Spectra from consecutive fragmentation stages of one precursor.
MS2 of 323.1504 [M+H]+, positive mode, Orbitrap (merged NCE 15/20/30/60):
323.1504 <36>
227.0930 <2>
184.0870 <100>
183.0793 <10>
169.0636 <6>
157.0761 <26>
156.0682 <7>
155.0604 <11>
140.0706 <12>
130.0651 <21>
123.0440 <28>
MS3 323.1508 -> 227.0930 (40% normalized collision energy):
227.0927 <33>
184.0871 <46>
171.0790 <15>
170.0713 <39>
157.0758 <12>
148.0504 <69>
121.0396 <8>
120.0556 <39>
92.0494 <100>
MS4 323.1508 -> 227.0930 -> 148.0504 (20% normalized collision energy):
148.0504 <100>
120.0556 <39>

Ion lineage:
C18H19N4O2+ -(C6H8O)-> C12H11N4O+ -(C5H5N)-> C7H6N3O+
{"formula": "C18H18N4O2", "smiles": "Cc1cc(C(=O)N2CCc3[nH]cnc3C2c2cccnc2)oc1C"}
